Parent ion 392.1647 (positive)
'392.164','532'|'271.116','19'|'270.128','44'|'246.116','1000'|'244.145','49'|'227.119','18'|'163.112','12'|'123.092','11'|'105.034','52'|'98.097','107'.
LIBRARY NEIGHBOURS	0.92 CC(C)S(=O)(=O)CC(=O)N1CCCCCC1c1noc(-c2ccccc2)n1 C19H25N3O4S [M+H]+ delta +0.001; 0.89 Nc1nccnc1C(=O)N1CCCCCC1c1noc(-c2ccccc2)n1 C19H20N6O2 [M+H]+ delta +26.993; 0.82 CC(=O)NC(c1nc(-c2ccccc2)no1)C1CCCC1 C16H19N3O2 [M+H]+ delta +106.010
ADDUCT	[M+H]+
NEUTRAL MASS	391.1566
FORMULA	C19H25N3O4S
SMILES	C1CCCN(C(=O)CS(=O)(=O)CCC)C(c2noc(-c3ccccc3)n2)C1
INSTRUMENT	Bruker timsTOF Pro 2
COLLISION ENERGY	20 eV
CCS	187.4
